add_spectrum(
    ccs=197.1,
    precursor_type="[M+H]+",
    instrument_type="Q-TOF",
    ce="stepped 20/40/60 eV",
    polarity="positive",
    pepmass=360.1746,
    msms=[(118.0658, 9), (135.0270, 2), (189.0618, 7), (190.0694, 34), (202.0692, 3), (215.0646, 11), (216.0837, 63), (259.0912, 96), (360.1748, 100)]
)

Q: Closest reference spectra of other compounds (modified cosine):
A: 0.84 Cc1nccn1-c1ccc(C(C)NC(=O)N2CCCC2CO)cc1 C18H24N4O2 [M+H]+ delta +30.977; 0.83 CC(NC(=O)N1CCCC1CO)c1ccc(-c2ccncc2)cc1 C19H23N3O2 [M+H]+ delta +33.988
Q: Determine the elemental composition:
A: C19H25N3O2S
Q: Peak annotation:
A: 259.0912 C14H15N2OS+; 216.0837 C13H14NS+; 215.0646 C12H11N2S+; 190.0694 C11H12NS+; 189.0618 C11H11NS+
Q: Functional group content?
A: urea; benzene ring; thiazole
Q: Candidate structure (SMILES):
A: Cc1ccc(-c2nc(C)c(C(C)NC(=O)NC3CCOCC3)s2)cc1
